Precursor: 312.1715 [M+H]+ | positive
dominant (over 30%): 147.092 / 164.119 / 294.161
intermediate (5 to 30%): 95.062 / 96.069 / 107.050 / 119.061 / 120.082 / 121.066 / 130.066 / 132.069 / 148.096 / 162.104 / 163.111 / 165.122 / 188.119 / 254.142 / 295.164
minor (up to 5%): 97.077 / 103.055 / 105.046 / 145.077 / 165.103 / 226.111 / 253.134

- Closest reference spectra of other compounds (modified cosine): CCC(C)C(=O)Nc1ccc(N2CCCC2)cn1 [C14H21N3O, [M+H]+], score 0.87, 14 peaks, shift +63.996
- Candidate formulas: C18H21N3O2 (+2.7 ppm), C13H22ClN7 (+5.5 ppm), C13H21F4N3O (+6.9 ppm), C13H19F2N7 (-8.9 ppm), C11H26FN5S2 (+9.2 ppm); 25 CHNOPSFCl formulas within 10 ppm
- Neutral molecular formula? C18H21N3O2
- Fragment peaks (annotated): 294.161 C18H20N3O+; 164.119 C9H14N3+; 147.092 C9H11N2+; 120.082 C8H10N+; 107.050 C7H7O+
- What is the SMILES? O=C(CCc1ccccc1O)Nc1ccc(N2CCCC2)cn1
- Instrument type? Bruker timsTOF Pro 2
- CE: 40 eV
- CCS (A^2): 176.6
